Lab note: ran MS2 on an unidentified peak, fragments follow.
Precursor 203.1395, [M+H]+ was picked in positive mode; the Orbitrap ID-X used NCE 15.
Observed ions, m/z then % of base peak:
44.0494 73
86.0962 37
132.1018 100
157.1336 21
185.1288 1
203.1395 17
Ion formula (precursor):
C9H19N2O3+
Give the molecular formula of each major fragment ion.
132.1018 C6H14NO2+, 86.0962 C5H12N+, 44.0494 C2H6N+
Loss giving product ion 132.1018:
C3H5NO
Key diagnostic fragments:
86.0962 = leucine/isoleucine immonium
Deduce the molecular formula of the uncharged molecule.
C9H18N2O3
Structural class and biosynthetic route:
Amino acids and Peptides / Small peptides / Dipeptides
Groups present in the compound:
carboxylic acid; amide; primary amine
Name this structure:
l-alanyl-l-leucine
In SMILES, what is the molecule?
O=C(NC(CC(C)C)C(=O)O)C(C)N
